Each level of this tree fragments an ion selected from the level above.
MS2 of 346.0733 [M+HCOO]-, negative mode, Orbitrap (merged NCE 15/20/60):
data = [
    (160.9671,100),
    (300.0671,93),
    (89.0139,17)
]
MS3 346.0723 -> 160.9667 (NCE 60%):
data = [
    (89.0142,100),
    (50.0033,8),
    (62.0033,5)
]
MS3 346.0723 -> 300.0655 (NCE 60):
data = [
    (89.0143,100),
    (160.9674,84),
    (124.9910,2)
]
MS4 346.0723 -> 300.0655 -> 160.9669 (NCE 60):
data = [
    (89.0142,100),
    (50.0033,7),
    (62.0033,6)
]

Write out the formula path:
C14H18Cl2N3O3- -(C9H15NO3)-> C5H3Cl2N2-
C14H18Cl2N3O3- -(CH2O2)-> C13H16Cl2N3O- -(C8H13NO)-> C5H3Cl2N2-
{"formula": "C13H17Cl2N3O", "smiles": "O=C(Nc1cc(Cl)nc(Cl)c1)NC1CCCCCC1"}
